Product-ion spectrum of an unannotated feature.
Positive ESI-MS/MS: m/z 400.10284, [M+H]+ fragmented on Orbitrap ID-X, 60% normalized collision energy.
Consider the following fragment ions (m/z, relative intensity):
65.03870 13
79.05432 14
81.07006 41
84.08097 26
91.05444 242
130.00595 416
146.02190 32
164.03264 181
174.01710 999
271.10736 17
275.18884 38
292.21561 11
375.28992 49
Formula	C18H17ClF3N3O2
Name	5-(4-{[(3-chloropyridin-4-yl)oxy]methyl}piperidine-1-carbonyl)-2-(trifluoromethyl)pyridine
Smiles	O=C(c1ccc(C(F)(F)F)nc1)N1CCC(COc2ccncc2Cl)CC1
